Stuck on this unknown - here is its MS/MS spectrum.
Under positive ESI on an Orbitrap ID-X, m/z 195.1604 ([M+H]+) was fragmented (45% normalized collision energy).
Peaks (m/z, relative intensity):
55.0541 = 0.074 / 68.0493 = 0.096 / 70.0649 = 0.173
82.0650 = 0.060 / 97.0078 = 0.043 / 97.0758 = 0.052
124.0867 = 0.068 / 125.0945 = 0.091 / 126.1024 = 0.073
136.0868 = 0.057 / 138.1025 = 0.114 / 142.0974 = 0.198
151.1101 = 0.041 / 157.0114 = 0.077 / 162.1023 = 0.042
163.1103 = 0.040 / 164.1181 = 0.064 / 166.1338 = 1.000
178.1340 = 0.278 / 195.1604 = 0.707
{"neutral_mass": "194.1531", "formula": "C10H18N4", "rdbe": "4", "smiles": "C(N)C1CCc2nnc(C(C)C)n2C1"}
